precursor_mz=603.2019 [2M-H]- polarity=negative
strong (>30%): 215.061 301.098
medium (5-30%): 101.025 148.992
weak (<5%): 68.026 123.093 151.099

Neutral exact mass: 302.1049
Identify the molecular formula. C11H18N4O4S
Please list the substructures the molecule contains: carboxylic acid, sulfonamide, piperidine
Compound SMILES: O=C(O)CCCS(=O)(=O)N1CCCC(n2ccnn2)C1
Compound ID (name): 4-{[3-(1H-1,2,3-triazol-1-yl)piperidin-1-yl]sulfonyl}butanoic acid
Instrument: Bruker timsTOF Pro 2
Collision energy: 40 eV
Collision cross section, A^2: 229.2
